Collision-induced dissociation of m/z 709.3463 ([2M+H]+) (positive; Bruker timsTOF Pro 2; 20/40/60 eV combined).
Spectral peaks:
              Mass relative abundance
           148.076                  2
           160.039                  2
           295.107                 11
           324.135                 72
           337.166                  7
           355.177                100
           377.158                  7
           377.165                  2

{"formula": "C19H22N4O3", "groups": "amide, urea, benzene ring", "smiles": "N(Cc1ccc(C(=O)NC)cc1)C(=O)NCc1ccc(C(=O)NC)cc1", "name": "N-methyl-4-{[({[4-(methylcarbamoyl)phenyl]methyl}carbamoyl)amino]methyl}benzamide"}
